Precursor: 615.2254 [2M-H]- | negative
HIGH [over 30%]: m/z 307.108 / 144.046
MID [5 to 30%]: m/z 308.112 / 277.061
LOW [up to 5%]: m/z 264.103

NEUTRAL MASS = 308.1161
FORMULA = C18H16N2O3
PRECURSOR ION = C36H31N4O6-
FRAGMENTS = 307.108 C18H15N2O3-; 277.061 C16H9N2O3-; 144.046 C9H6NO-
RDBE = 12
SMILES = CCOc1cccc(NC(=O)c2c[nH]c(=O)c3ccccc23)c1
INSTRUMENT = Bruker timsTOF Pro 2
COLLISION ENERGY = 60 eV
CCS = 258.8
